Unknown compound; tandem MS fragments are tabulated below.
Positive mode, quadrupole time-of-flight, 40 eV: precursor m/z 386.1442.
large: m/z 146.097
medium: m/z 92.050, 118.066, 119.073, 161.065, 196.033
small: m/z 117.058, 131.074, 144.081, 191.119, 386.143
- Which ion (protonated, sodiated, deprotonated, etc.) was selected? [M+H]+
- Which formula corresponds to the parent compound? C21H21ClFN3O
- Propose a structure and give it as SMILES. O=C(NCCc1c[nH]c2cc(F)c(Cl)cc12)C1(c2cccnc2)CCCC1
